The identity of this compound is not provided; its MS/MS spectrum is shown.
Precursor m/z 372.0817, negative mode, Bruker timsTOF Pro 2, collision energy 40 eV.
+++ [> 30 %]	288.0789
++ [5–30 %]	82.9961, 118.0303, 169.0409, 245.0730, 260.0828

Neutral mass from [M-H]-: 372.0817 + 1.0073 = 373.0890 Da.
Accurate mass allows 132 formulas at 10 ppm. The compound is C21H15N3O2S (+1.3 ppm, 16 rings plus double bonds).
Explaining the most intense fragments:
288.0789 C17H10N3O2-, loss of C4H4S
245.0730 C16H9N2O-, loss of C5H5NOS
169.0409 C10H5N2O-, loss of C11H9NOS
118.0303 C7H4NO-, loss of C14H10N2OS
82.9961 C4H3S-, loss of C17H11N3O2
Putative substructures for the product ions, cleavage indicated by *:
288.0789 *C(=O)Nc1cccc(C(=O)Nc2cnc3ccccc3c2)c1
245.0730 *c1cccc(C(=O)Nc2cnc3ccccc3c2)c1
169.0409 *C(=O)Nc1cnc2ccccc2c1
82.9961 *c1cccs1
Answer: C21H15N3O2S, c1ccc2cc(NC(=O)c3cccc(NC(=O)c4cccs4)c3)cnc2c1
